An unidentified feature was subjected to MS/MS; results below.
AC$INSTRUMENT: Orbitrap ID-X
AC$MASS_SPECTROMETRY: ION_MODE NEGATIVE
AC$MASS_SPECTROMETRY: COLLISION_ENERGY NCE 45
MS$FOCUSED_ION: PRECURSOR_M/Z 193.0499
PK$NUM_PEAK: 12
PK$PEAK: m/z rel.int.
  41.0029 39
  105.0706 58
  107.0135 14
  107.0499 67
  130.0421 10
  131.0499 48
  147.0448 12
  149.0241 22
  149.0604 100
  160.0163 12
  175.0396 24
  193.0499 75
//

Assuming [M-H]-, subtracting the adduct gives 193.0499 + 1.0073 = 194.0572 Da for the neutral.
Entry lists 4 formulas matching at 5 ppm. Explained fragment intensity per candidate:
C5H11ClN4O2 +0.6 ppm, 15%
C8H12F2OS -2.7 ppm, 55%
C10H10O4 -3.8 ppm, 100%
Note: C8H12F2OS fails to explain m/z 149.0604, but C10H10O4 accounts for it as C9H9O2-.
Result: C10H10O4 explains the most MS/MS signal at -3.8 ppm, RDBE 6.
Peak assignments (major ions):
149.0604 C9H9O2-, loss of carbon dioxide (CO2)
131.0499 C9H7O-, loss of CH2O3
107.0499 C7H7O-, loss of C3H2O3
105.0706 C8H9-, loss of C2O4
41.0029 C2HO-, loss of C8H8O3
NP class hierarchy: Shikimates and Phenylpropanoids; Coumarins
Top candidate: 6-Hydroxymellein, C10H10O4, SMILES CC1Cc2cc(O)cc(O)c2C(=O)O1
